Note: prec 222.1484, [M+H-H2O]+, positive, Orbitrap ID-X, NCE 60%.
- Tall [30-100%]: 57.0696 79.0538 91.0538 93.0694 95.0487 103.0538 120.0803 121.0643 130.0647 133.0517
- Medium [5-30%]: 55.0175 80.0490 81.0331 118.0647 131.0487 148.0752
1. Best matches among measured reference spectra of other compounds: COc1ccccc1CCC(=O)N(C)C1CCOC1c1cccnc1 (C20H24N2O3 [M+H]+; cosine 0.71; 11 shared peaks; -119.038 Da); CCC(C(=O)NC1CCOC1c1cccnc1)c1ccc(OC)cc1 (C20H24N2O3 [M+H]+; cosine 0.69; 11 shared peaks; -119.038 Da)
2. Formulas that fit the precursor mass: C13H21NO3 (-1.9 ppm), C7H22N5O2P (+2.4 ppm), C6H18FN7O2 (+4.5 ppm); 6 CHNOPSFCl formulas within 5 ppm
3. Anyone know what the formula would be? C13H21NO3
4. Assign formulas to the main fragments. 133.0517 C8H7NO+; 130.0647 C9H8N+; 121.0643 C8H9O+; 103.0538 C8H7+; 93.0694 C7H9+; 91.0538 C7H7+; 79.0538 C6H7+; 57.0696 C4H9+
5. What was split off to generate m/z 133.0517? C5H13O
6. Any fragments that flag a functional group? 91.0538 = benzyl/tropylium, 57.0696 = butyl cation
7. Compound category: Benzenoids > Benzene and substituted derivatives > Benzyl alcohols
8. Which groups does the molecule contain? phenol; alcohol; secondary amine; benzene ring
9. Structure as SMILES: Oc1ccc(C(O)CNC(C)(C)C)cc1CO
10. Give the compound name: Salbutamol
